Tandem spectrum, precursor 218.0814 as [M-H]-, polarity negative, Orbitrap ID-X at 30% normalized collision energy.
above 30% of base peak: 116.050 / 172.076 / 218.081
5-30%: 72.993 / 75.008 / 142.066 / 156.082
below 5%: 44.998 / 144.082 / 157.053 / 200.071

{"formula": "C12H13NO3", "groups": "carboxylic acid; alcohol; benzene ring; indole", "smiles": "c1ccc2[nH]cc(C(C)C(O)C(=O)O)c2c1", "name": "2-hydroxy-3-(1H-indol-3-yl)butanoic acid"}
